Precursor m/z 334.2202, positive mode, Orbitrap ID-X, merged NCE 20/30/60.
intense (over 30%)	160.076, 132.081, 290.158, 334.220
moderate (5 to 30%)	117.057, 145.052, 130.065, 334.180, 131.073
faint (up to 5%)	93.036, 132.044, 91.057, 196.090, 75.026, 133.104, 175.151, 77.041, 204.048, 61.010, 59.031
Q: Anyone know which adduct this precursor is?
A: [M+H]+
Q: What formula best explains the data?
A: C19H31NO2Si
Q: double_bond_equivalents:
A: 6
Q: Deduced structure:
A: CC(C)[Si](OC1CCCC(=O)c2cccnc21)(C(C)C)C(C)C
